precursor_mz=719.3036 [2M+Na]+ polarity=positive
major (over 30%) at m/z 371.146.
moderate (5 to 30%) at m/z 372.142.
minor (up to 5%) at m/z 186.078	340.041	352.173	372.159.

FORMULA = C20H20N4O2
RDBE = 13
INSTRUMENT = Bruker timsTOF Pro 2
COLLISION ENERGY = 20/40/60 eV combined
